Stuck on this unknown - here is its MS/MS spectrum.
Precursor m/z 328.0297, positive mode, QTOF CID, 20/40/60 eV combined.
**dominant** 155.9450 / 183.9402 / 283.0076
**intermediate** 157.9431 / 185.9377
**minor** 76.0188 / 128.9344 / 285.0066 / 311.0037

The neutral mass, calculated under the [M+H]+ assumption, is 328.0297 - 1.0073 = 327.0224 Da.
The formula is C12H14BrN3O3 (+1.7 ppm, RDBE 7).
Consistent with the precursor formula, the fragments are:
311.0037 C12H12BrN2O3+, loss of ammonia (H3N)
283.0076 C11H12BrN2O2+, loss of formamide (or NH3 + CO) (CH3NO)
183.9402 C6H3BrNO+, loss of C6H12N2O2
155.9450 C5H3BrN+, loss of C7H12N2O3
76.0188 C5H2N+, loss of C7H13BrN2O3
Structural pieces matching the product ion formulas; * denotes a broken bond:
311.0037 *C(=O)C1CC(OC)CN1C(=O)c1cncc(Br)c1
283.0076 *C1CC(OC)CN1C(=O)c1cncc(Br)c1
183.9402 *C(=O)c1cncc(Br)c1
155.9450 *c1cncc(Br)c1
The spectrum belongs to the C12H14BrN3O3 compound COC1CC(C(N)=O)N(C(=O)c2cncc(Br)c2)C1.
